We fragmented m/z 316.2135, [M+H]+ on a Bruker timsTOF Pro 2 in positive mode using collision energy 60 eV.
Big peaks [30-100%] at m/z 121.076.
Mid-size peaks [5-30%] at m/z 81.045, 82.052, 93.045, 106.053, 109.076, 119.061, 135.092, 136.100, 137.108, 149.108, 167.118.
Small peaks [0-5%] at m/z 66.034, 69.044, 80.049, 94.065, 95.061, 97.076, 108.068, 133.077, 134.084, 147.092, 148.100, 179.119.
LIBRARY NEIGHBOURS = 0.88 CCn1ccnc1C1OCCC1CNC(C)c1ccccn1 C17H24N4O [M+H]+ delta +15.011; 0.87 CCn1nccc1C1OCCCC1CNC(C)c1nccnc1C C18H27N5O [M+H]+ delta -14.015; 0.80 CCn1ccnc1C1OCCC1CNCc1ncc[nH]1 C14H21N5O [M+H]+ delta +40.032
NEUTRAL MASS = 315.2059
CANDIDATE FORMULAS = C17H25N5O (+1.0 ppm), C17H33NS2 (+2.5 ppm), C14H26FN5O2 (-2.6 ppm), C12H25F4N5 (+5.1 ppm); 11 CHNOPSFCl formulas within 10 ppm
FORMULA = C17H25N5O
FRAGMENTS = 149.108 C9H13N2+, 137.108 C8H13N2+, 136.100 C8H12N2+, 121.076 C7H9N2+, 119.061 C7H7N2+, 106.053 C6H6N2+, 93.045 C5H5N2+, 82.052 C4H6N2+
SMILES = CCn1ccnc1C1OCCC1CNC(C)c1nccnc1C
